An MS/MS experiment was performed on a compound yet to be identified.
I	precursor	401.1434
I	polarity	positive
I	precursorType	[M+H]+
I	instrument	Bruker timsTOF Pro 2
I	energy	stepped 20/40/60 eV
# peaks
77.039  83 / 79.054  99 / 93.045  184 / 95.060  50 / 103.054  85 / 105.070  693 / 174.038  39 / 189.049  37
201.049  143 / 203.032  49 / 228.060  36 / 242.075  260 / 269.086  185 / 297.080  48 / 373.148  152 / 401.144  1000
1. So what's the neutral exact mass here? 400.1358
2. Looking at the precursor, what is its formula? C23H21N4OS+
3. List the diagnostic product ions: 77.039 = phenyl
4. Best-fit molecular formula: C23H20N4OS
5. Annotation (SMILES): Cc1nccc(C(=O)N(CCc2ccccc2)c2nc(-c3ccccc3)cs2)n1
